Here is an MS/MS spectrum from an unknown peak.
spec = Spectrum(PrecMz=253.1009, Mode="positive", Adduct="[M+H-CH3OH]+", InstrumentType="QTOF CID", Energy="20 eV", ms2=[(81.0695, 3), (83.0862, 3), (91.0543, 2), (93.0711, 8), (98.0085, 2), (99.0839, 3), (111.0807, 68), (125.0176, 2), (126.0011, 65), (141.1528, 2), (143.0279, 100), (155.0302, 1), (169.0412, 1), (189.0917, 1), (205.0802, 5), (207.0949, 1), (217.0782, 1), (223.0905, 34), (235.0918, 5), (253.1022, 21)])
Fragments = 235.0918 C12H15N2OS+, 223.0905 C11H15N2OS+, 205.0802 C11H13N2S+, 143.0279 C5H7N2OS+, 126.0011 C5H4NOS+, 111.0807 C7H11O+, 93.0711 C7H9+, 81.0695 C6H9+
Formula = C13H20N2O3S
Groups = amide, methoxy
Smiles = COC1(C(C)NC(=O)c2cc(C)sn2)CCOCC1
